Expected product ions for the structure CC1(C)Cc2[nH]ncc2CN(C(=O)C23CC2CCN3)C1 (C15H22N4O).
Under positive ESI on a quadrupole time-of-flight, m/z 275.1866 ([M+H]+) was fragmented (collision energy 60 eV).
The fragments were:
82.0655	100
95.0611	63
80.0497	41
84.0811	39
81.0452	32
133.0766	30
119.0611	27
106.0659	17
109.0760	17
149.1079	16
94.0662	16
132.0698	15
CCS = 165.8
